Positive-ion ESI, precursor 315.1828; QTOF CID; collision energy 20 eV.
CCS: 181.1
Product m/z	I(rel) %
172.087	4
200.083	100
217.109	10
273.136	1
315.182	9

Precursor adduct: [M+H]+. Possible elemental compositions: C15H27N2O3P (-1.3 ppm), C17H22N4O2 (+4.0 ppm), C9H27ClN8S (-4.0 ppm), C14H28F2O3S (+8.9 ppm); 26 CHNOPSFCl formulas within 10 ppm. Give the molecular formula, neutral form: C17H22N4O2. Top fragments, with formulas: 217.109 C11H13N4O+, 200.083 C11H10N3O+, 172.087 C10H10N3+. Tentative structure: CC1CC(NC(=O)c2cccc(Nc3cnn(C)c3)c2)CCO1.
